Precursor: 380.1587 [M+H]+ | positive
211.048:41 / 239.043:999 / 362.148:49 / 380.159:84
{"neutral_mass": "379.1508", "formula": "C19H20F3N3O2", "groups": "amide, alcohol, benzene ring, pyrrolidine, pyrazole, trifluoromethyl", "smiles": "O=C(c1ccc(-n2ccc(C(F)(F)F)n2)cc1)N1CC2CCC(O)CC2C1", "instrument": "Bruker timsTOF Pro 2", "collision_energy": "40 eV", "ccs": "195.2"}
